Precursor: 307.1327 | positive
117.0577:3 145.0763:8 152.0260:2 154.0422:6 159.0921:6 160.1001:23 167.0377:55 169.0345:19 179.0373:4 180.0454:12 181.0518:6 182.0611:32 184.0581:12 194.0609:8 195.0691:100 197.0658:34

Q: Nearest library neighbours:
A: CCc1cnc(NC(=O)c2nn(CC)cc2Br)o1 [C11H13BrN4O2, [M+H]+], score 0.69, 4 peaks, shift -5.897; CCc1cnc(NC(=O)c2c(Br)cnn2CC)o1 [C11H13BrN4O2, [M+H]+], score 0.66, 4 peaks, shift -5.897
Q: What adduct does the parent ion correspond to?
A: [M+H]+
Q: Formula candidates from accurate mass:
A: C20H18O3 (-0.6 ppm), C15H19ClN4O (+2.2 ppm), C14H24Cl2N2O (-3.7 ppm), C9H20F2N2O7 (+5.1 ppm); 42 CHNOPSFCl formulas within 10 ppm
Q: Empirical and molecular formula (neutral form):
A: C15H19ClN4O
Q: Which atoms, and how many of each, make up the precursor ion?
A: C15H20ClN4O+
Q: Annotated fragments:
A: 195.0691 C10H12ClN2+, 167.0377 C8H8ClN2+, 160.1001 C10H12N2+
Q: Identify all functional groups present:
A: aniline nitrogen; benzene ring; aryl chloride
Q: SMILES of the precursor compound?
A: CC(C)c1nnc(CN2CCN(C)c3cc(Cl)ccc32)o1
Q: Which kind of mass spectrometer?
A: Bruker timsTOF Pro 2
Q: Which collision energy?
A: 40 eV
Q: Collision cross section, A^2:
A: 173.1
